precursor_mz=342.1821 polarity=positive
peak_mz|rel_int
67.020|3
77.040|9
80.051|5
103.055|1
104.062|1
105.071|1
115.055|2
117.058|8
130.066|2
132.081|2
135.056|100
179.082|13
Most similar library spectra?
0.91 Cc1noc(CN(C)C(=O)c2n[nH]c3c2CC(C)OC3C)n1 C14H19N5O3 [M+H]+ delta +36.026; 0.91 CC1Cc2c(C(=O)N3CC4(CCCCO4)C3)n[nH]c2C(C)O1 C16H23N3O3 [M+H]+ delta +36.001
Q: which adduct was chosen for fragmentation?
[M+H]+
Neutral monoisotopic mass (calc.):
341.1739
Possible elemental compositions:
C16H24FN3O4 (-0.8 ppm), C11H25ClFN7O2 (+1.7 ppm), C19H23N3O3 (+2.6 ppm), C12H28FN5OS2 (+8.5 ppm); 41 CHNOPSFCl formulas within 10 ppm
From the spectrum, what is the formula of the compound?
C19H23N3O3
Functional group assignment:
amide; methoxy; benzene ring; pyrazole
Structure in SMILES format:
COC1(c2ccccc2)CN(C(=O)c2n[nH]c3c2CC(C)OC3C)C1
Instrument:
Bruker timsTOF Pro 2
Energy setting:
60 eV
CCS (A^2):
185.6
